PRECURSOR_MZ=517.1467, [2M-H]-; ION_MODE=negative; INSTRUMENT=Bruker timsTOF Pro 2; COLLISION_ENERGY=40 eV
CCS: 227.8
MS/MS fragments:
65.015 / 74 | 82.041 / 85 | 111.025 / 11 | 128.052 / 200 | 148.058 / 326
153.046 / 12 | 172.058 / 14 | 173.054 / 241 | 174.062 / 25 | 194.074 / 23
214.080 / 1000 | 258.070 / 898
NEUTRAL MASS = 259.0768
PRECURSOR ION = C20H21F4N6O6-
FRAGMENTS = 214.080 C9H10F2N3O-; 148.058 C6H8F2NO-; 82.041 C3H4N3-; 65.015 C3HN2-
FORMULA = C10H11F2N3O3
RDBE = 6
GROUPS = carboxylic acid; amide; pyrazole
SMILES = O=C(CC1CC(F)(F)C1)Nc1cc(C(=O)O)[nH]n1
